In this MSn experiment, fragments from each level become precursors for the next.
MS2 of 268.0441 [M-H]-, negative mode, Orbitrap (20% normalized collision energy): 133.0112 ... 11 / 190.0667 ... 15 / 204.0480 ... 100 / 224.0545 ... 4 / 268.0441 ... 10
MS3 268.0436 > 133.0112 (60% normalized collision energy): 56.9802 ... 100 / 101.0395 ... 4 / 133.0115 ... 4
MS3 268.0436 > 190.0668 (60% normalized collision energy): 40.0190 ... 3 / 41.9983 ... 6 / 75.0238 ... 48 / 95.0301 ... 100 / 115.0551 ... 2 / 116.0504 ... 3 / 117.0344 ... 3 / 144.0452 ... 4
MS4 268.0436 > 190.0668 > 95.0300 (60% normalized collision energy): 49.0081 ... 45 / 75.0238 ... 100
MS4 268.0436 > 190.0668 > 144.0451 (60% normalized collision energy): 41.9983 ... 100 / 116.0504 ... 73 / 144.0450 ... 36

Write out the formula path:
C12H11FNO3S- -(C4H6FNO3)-> C8H5S-
C12H11FNO3S- -(CH2O2S)-> C11H9FNO- -(C5H5NO)-> C6H4F-
C12H11FNO3S- -(CH2O2S)-> C11H9FNO- -(C2H3F)-> C9H6NO-
{"formula": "C12H12FNO3S", "smiles": "O=C(O)C1CSC(Cc2ccccc2F)C(=O)N1"}
